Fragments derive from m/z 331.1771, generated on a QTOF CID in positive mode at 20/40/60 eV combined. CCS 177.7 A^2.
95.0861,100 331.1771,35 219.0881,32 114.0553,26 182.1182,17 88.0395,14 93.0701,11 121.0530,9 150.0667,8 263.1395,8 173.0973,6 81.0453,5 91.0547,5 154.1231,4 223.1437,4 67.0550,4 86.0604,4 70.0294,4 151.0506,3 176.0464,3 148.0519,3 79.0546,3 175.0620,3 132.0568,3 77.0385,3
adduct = [M+H]+
neutral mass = 330.1692
candidate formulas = C16H30Cl2F2 (+1.7 ppm), C17H22N4O3 (+1.9 ppm), C11H23N8O2P (+5.0 ppm), C14H28F2O4S (+6.6 ppm), C10H27FN6OS2 (+8.0 ppm); 38 CHNOPSFCl formulas within 10 ppm
formula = C17H22N4O3
precursor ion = C17H23N4O3+
fragments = 263.1395 C14H19N2O3+, 219.0881 C10H11N4O2+, 182.1182 C10H16NO2+, 150.0667 C7H8N3O+, 114.0553 C5H8NO2+, 95.0861 C7H11+, 93.0701 C7H9+, 88.0395 C3H6NO2+
groups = amide, morpholine, pyrazole
smiles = O=C(c1cc(Cn2cccn2)on1)N1CCOCC1CC1CCC1
